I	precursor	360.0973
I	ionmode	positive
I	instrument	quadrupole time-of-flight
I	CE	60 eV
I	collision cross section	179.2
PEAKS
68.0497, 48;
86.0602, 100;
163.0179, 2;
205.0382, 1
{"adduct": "[M+H]+", "formula": "C15H13F4N3O3", "smiles": "CC(=O)N1CC(O)CC1c1nc(-c2cc(F)ccc2C(F)(F)F)no1"}
